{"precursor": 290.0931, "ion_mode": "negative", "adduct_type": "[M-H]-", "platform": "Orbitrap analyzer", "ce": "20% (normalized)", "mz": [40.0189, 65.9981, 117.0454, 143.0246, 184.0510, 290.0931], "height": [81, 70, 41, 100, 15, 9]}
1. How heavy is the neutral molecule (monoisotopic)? 291.1008
2. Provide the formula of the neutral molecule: C17H13N3O2
3. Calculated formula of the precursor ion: C17H12N3O2-
4. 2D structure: N#Cc1cccc(NC(=O)C2=NOC(c3ccccc3)C2)c1
